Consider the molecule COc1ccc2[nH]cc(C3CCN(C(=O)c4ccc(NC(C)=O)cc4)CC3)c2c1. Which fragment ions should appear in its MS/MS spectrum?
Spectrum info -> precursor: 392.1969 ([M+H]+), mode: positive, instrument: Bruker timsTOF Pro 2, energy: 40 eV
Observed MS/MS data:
TALL (> 30 %): 120.045, 162.056 | MEDIUM (5–30 %): 121.029 | SHORT (≤ 5 %): 92.050
